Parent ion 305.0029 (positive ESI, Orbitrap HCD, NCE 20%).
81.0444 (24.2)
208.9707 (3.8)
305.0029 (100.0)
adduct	[M+H]+
formula	C12H9BrN4O
smiles	Brc1cccc(-c2noc(Cn3ccnc3)n2)c1
